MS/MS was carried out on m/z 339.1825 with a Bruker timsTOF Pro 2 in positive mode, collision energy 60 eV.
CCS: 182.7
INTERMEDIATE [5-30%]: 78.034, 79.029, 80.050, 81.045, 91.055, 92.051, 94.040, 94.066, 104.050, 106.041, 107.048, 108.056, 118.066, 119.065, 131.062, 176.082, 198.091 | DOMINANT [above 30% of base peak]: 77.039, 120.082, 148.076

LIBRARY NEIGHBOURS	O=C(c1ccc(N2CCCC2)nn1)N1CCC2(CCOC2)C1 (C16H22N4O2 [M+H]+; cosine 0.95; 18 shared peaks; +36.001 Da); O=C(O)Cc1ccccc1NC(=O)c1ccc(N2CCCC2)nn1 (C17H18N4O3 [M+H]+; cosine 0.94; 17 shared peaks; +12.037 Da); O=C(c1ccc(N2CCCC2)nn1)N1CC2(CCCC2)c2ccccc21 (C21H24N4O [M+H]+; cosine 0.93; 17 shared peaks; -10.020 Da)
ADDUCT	[M+H]+
NEUTRAL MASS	338.1743
FORMULA	C19H22N4O2
PRECURSOR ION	C19H23N4O2+
DIAGNOSTIC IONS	91.055 = benzyl/tropylium, 77.039 = phenyl
SMILES	CC1CCN(C(=O)c2ccc(N3CCCC3)nn2)c2c(O)cccc21
